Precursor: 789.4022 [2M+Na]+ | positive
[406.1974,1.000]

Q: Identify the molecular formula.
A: C19H25N7O2
Q: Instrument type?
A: Bruker timsTOF Pro 2
Q: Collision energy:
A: 20/40/60 eV combined
Q: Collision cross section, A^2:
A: 286.6
